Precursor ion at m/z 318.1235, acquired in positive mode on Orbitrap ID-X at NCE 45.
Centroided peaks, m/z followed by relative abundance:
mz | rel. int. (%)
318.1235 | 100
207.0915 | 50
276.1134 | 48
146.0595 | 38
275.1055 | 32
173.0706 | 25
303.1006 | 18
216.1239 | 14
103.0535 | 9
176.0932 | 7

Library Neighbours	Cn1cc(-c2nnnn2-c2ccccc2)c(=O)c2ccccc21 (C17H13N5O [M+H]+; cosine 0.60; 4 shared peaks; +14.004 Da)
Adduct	[M+H]+
Neutral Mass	317.1164
Formula	C19H15N3O2
Neutral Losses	CH3 (a methyl radical) to 303.1006
Smiles	COc1cccc(-c2cc3nc(-c4ccccc4)cc(=O)n3[nH]2)c1
